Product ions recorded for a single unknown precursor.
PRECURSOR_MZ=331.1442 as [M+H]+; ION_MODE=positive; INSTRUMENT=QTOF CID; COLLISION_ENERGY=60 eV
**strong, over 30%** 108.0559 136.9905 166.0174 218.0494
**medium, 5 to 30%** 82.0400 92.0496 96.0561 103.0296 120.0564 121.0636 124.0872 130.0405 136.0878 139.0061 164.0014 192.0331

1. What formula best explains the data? C16H19ClN6
2. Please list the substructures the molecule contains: aniline nitrogen; nitrile; pyridine; piperidine; aryl chloride
3. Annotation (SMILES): c1nnc(C2CCN(c3ncc(C#N)cc3Cl)CC2)n1C(C)C
